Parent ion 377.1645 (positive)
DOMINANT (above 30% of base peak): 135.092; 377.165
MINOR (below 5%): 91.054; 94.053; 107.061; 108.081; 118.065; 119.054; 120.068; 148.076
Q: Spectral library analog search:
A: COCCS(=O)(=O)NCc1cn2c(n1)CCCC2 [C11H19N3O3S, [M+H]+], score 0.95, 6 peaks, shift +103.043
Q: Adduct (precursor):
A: [M+H]+
Q: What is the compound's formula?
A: C18H24N4O3S
Q: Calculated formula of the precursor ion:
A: C18H25N4O3S+
Q: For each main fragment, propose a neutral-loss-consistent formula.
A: 135.092 C8H11N2+
Q: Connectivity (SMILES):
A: c1(C(=O)NC)cccc(CN(Cc2cn3c(n2)CCCC3)S(C)(=O)=O)c1
Q: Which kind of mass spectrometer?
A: Bruker timsTOF Pro 2
Q: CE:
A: 20/40/60 eV combined
Q: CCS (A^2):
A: 179.8
